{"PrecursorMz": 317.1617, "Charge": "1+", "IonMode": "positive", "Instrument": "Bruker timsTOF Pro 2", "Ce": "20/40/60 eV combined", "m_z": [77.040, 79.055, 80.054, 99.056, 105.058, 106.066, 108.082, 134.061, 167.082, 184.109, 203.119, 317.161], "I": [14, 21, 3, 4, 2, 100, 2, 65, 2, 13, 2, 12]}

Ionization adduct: [M+H]+
Molecular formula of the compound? C16H20N4O3
2D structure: Cn1cc(OC2COCC2NC(=O)c2[nH]ccc2C2CC2)cn1
What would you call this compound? 3-cyclopropyl-N-[(3S,4S)-4-[(1-methyl-1H-pyrazol-4-yl)oxy]oxolan-3-yl]-1H-pyrrole-2-carboxamide
